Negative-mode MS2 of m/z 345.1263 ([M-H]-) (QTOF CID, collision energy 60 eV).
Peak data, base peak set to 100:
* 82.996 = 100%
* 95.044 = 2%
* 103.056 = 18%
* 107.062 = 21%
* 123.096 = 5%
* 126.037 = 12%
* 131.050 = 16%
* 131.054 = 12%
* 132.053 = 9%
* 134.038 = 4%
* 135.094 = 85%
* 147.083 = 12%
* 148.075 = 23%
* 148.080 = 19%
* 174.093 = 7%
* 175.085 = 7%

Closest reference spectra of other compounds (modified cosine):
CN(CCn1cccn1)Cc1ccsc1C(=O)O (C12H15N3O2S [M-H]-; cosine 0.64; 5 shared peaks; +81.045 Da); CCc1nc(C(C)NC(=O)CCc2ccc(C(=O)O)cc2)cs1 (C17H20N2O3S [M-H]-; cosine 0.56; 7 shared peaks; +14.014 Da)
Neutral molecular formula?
C18H22N2O3S
Loss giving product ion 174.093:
C7H9NO2S
Resolved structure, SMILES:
CC(C)c1nc(C(C)NC(=O)CCc2ccc(C(=O)O)cc2)cs1
